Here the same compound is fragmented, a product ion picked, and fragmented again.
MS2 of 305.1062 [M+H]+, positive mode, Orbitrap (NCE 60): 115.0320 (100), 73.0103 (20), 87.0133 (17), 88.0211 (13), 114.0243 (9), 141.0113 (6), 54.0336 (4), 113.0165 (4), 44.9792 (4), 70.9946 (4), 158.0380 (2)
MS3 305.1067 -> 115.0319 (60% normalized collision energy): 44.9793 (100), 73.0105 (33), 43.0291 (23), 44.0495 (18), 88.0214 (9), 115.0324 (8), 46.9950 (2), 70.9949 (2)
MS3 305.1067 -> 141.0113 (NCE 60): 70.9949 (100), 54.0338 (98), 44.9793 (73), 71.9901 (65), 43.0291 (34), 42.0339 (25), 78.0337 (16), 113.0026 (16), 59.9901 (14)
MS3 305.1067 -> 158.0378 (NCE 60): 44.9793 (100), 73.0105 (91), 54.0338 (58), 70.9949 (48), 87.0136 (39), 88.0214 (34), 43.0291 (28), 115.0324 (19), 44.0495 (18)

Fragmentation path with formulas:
C14H17N4O2S+ -(C10H10N2O2)-> C4H7N2S+
C14H17N4O2S+ -(C9H12N2O)-> C5H5N2OS+
C14H17N4O2S+ -(C9H9NO)-> C5H8N3OS+
FORMULA	C14H16N4O2S
SMILES	CCOc1ccccc1C=NNC(=O)c1sc(N)nc1C
